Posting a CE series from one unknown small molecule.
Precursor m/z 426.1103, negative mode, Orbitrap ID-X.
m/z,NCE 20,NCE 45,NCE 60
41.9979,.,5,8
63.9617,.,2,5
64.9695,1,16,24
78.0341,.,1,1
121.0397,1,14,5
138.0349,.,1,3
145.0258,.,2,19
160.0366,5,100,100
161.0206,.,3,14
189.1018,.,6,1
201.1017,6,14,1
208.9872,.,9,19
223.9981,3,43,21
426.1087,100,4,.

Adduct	[M-H]-
Fragments	201.1017 C12H13N2O-; 121.0397 C6H5N2O-
Formula	C19H20F3N3O3S
Smiles	O=C(c1ccncc1)N1CCC(CNS(=O)(=O)c2ccc(C(F)(F)F)cc2)CC1
